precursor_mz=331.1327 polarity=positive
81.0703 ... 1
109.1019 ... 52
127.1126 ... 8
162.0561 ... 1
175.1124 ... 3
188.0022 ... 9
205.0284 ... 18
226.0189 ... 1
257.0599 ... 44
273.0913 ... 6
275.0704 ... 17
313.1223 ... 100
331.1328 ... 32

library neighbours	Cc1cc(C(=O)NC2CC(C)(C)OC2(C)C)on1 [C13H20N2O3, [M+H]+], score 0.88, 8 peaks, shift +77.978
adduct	[M+H]+
neutral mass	330.1249
formula	C14H22N2O5S
fragments	313.1223 C14H21N2O4S+; 257.0599 C10H13N2O4S+; 109.1019 C8H13+
smiles	N(C(=O)c1ccc(S(=O)(=O)NC)o1)C1CC(C)(C)OC1(C)C
name	5-(methylsulfamoyl)-N-(2,2,5,5-tetramethyloxolan-3-yl)furan-2-carboxamide
instrument	Bruker timsTOF Pro 2
collision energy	20 eV
ccs	180.8
